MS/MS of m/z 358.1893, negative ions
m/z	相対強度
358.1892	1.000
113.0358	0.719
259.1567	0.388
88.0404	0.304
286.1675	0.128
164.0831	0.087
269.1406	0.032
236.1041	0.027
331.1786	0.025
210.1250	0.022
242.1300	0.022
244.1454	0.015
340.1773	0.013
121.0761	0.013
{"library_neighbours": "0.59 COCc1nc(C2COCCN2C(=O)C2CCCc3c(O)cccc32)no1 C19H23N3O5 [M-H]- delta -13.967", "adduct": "[M-H]-", "neutral_mass": "359.1957", "formula": "C18H25N5O3", "smiles": "C(=O)(c1[nH]nc2c1CCCC2)N1CCCCCC1c1noc(COC)n1", "instrument": "Bruker timsTOF Pro 2", "collision_energy": "20 eV", "ccs": "192.0"}
